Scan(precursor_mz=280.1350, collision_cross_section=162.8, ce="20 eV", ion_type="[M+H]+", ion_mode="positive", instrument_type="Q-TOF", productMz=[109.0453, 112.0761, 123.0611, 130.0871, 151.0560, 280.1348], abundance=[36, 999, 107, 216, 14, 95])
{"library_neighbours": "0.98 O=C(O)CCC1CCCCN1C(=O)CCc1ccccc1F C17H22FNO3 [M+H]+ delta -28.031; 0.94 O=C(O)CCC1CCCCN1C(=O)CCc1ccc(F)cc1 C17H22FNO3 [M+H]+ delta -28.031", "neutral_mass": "279.1271", "formula": "C15H18FNO3", "groups": "carboxylic acid, amide, benzene ring, aryl fluoride", "smiles": "O=C(CCc1ccc(F)cc1)NC1CCC(C(=O)O)C1"}
